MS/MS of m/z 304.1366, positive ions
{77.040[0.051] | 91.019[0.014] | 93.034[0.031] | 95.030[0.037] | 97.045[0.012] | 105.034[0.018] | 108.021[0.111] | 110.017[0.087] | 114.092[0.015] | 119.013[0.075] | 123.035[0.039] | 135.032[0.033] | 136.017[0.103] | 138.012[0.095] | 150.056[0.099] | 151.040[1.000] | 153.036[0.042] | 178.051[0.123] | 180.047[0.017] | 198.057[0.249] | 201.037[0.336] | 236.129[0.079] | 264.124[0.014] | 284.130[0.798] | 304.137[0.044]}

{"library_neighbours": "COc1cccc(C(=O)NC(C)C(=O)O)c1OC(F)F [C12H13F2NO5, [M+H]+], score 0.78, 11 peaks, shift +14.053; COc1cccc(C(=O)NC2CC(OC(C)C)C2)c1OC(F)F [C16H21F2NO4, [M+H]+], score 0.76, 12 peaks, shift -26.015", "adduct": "[M+H]+", "formula": "C14H19F2NO4", "fragments": "284.130 C14H19FNO4+, 236.129 C13H18NO3+, 201.037 C9H7F2O3+, 93.034 C6H5O+", "neutral_losses": "FH (hydrogen fluoride) to 284.130", "smiles": "COc1cccc(C(=O)NC(CO)C(C)C)c1OC(F)F", "instrument": "Bruker timsTOF Pro 2", "collision_energy": "stepped 20/40/60 eV"}
